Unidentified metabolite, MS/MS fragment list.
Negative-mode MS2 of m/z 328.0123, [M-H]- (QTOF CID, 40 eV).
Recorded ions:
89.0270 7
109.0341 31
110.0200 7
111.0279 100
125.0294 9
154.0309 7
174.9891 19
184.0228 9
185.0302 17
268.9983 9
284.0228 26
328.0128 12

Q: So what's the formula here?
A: C13H12FNO4S2
Q: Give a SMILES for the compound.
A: CCc1ccc(S(=O)(=O)Nc2cc(C(=O)O)ccc2F)s1
